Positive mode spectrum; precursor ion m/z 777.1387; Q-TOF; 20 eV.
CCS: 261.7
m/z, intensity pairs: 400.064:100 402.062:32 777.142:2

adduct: [2M+Na]+
formula: C18H14ClF2N3O2
precursor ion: C36H28Cl2F4N6NaO4+
rdbe: 12
